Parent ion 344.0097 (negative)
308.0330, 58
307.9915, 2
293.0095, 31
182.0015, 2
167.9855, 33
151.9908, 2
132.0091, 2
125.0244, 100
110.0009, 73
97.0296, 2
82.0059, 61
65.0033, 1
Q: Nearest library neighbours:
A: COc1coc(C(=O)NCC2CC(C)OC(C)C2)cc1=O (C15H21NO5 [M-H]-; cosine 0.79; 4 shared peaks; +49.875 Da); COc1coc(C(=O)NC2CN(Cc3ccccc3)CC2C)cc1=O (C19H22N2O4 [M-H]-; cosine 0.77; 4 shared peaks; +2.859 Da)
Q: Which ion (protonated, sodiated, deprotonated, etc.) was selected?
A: [M+Cl]-
Q: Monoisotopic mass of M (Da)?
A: 309.0404
Q: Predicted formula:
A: C14H12ClNO5
Q: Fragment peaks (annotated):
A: 308.0330 C14H11ClNO5-; 293.0095 C13H8ClNO5-; 167.9855 C7H3ClNO2-; 125.0244 C6H5O3-
Q: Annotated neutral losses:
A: ClH (hydrogen chloride) to 308.0330
Q: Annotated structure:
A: COc1ccc(NC(=O)c2cc(=O)c(OC)co2)cc1Cl
Q: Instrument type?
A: Orbitrap ID-X, MSn scans merged into one pseudo-MS2
Q: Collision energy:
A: merged NCE 15/20/40/60
